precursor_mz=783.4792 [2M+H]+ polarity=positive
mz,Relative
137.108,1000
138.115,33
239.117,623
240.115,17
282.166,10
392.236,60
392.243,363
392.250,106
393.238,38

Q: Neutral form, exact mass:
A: 391.2372
Q: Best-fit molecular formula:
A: C23H29N5O
Q: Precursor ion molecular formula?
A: C46H59N10O2+
Q: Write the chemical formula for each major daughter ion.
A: 392.243 C23H30N5O+; 239.117 C15H15N2O+; 138.115 C8H14N2+; 137.108 C8H13N2+
Q: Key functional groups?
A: amide, benzene ring, pyrazole
Q: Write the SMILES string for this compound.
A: Cc1nn(C)c(C)c1CCNC(=O)c1nn(-c2ccccc2)c2c1CCCCC2
Q: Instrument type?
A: Bruker timsTOF Pro 2
Q: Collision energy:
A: 60 eV
Q: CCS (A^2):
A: 284.2
